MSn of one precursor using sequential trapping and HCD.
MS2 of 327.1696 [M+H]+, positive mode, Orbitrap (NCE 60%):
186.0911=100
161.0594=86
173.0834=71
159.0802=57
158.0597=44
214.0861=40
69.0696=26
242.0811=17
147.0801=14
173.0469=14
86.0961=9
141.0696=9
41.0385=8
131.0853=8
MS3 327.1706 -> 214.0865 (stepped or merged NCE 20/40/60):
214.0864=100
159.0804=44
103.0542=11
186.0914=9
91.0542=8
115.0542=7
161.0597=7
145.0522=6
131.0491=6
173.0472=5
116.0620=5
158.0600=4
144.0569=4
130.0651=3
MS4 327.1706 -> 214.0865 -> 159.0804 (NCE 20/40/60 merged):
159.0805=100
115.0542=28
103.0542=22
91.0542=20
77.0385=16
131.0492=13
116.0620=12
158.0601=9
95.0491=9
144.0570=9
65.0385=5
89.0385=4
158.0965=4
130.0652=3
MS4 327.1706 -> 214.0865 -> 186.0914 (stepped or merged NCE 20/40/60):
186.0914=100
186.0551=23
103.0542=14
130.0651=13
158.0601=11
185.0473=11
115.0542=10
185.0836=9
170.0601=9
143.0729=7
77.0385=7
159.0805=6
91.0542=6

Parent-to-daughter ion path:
C19H23N2O3+ -(C6H11NO)-> C13H12NO2+ -(C2HNO)-> C11H11O+
C19H23N2O3+ -(C6H11NO)-> C13H12NO2+ -(CO)-> C12H12NO+
Question: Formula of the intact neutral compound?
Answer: C19H22N2O3
Question: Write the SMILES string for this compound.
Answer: CC1Cc2cc(-c3cc(CC(=O)NC4CCCC4)no3)ccc2O1
